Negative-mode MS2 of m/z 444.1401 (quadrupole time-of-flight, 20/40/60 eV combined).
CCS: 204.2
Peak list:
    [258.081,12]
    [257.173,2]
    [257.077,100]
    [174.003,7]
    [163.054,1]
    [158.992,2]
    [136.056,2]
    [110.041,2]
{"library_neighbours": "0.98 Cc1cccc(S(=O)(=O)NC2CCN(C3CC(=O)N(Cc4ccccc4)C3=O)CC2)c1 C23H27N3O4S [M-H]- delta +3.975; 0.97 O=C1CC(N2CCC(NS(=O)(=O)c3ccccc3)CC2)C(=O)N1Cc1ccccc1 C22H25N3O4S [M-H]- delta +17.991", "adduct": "[M-H]-", "formula": "C22H24FN3O4S", "fragments": "174.003 C6H5FNO2S-", "groups": "imide, tertiary amine, sulfonamide, benzene ring, piperidine, aryl fluoride", "smiles": "O=C1CC(N2CCC(NS(=O)(=O)c3ccc(F)cc3)CC2)C(=O)N1Cc1ccccc1"}
